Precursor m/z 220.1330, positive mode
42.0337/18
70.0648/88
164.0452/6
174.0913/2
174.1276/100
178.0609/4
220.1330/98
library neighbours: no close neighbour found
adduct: [M+H]+
neutral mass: 219.1259
formula: C13H17NO2
fragments: 174.1276 C12H16N+, 70.0648 C4H8N+, 42.0337 C2H4N+
groups: carboxylic acid, tertiary amine, benzene ring, piperidine
smiles: CN1CCC(c2ccccc2)CC1C(=O)O
instrument: Orbitrap ID-X
collision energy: merged NCE 20/30/60
